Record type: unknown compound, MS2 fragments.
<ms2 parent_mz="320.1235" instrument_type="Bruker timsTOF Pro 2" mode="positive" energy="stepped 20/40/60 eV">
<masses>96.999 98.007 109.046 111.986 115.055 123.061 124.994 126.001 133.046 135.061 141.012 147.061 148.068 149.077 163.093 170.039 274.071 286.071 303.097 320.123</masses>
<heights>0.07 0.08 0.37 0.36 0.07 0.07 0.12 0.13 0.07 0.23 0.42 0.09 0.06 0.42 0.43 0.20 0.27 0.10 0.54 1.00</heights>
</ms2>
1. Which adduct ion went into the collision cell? [M+H]+
2. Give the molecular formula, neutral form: C16H18FN3OS
3. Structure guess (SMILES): NCc1nc(C(=O)N2CC(C)CC2c2cccc(F)c2)cs1
